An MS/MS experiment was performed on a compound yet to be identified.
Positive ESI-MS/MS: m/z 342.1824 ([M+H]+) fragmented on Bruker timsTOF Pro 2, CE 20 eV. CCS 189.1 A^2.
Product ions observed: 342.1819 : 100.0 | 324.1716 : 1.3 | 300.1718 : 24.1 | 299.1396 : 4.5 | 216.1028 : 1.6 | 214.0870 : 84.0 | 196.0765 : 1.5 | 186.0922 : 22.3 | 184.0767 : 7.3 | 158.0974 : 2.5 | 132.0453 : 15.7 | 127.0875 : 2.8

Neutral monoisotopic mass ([M+H]+): 342.1824 - 1.0073 = 341.1751 Da
Neutral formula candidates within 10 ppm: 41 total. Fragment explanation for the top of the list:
C12H23N9OS +1.5 ppm, 95%
C19H23N3O3 +3.5 ppm, 100%
C9H21F2N9O3 +4.6 ppm, 91%
C12H20FN9O2 +8.0 ppm, 96%
Fragment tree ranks C19H23N3O3 first (+3.5 ppm, RDBE 10).
How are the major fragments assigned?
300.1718 C17H22N3O2+, loss of ketene (C2H2O)
299.1396 C17H19N2O3+, loss of C2H5N
214.0870 C13H12NO2+, loss of C6H12N2O
186.0922 C12H12NO+, loss of C7H12N2O2
184.0767 C12H10NO+, loss of C7H14N2O2
132.0453 C8H6NO+, loss of C11H18N2O2
Annotated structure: N-{3-[(4-acetylpiperazin-1-yl)methyl]phenyl}-3-methylfuran-2-carboxamide (C19H23N3O3), c1(CN2CCN(C(C)=O)CC2)cccc(NC(=O)c2occc2C)c1
